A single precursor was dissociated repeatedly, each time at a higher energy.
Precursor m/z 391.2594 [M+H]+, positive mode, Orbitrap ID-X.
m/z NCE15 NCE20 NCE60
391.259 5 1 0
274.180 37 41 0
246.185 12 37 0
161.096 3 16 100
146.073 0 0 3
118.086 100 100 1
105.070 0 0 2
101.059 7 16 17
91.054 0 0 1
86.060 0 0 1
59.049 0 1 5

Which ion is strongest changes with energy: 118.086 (C5H12NO2+) at the low end, 161.096 (C11H13O+) at the high end.
Assign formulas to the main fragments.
274.180 C17H24NO2+; 246.185 C16H24NO+; 161.096 C11H13O+; 118.086 C5H12NO2+; 101.059 C5H9O2+
Candidate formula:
C22H34N2O4
SMILES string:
COC(=O)CCCNC(=O)C(CC(C)C)NC(=O)c1ccc(C(C)(C)C)cc1
